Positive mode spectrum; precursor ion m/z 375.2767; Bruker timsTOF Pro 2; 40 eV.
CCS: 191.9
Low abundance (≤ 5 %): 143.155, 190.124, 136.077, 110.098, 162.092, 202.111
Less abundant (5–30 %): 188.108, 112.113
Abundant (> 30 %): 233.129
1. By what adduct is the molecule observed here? [M+H]+
2. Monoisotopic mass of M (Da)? 374.2682
3. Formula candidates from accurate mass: C14H34N10S (+1.5 ppm), C21H34N4O2 (+3.3 ppm), C16H35ClN8 (+5.6 ppm), C16H32F2N8 (-6.3 ppm), C14H31FN10O (+7.5 ppm); 17 CHNOPSFCl formulas within 10 ppm
4. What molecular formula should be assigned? C21H34N4O2
5. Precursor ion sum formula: C21H35N4O2+
6. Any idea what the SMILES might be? C1CN(c2ccccc2OC)CC1CNC(=O)N(C)CC1CCCN(C)C1
7. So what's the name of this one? 3-{[1-(2-methoxyphenyl)pyrrolidin-3-yl]methyl}-1-methyl-1-[(1-methylpiperidin-3-yl)methyl]urea
